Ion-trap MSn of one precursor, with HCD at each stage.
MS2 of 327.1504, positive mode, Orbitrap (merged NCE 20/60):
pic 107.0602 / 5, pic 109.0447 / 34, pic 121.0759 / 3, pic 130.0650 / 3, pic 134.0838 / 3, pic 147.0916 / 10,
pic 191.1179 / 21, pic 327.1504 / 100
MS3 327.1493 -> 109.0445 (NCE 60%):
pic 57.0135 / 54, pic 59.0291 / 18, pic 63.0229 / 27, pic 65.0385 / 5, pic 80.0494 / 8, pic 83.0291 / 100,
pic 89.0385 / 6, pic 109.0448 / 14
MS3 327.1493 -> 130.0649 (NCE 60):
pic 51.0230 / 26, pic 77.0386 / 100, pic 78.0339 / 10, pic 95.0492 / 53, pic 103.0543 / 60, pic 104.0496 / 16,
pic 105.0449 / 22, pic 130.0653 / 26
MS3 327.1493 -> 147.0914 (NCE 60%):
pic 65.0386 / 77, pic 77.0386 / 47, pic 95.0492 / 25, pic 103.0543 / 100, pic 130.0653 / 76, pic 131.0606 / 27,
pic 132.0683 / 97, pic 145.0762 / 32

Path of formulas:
C19H20FN2O2+ -(C12H14N2O2)-> C7H6F+
C19H20FN2O2+ -(C10H12FNO2)-> C9H8N+
C19H20FN2O2+ -(C10H9FO2)-> C9H11N2+
1. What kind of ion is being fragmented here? [M+H]+
2. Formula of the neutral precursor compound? C19H19FN2O2
3. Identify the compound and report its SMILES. c1(CC(=O)Nc2ccc(N3CCCCC3=O)cc2)ccc(F)cc1
4. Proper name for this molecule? 2-(4-fluorophenyl)-N-[4-(2-oxopiperidin-1-yl)phenyl]acetamide
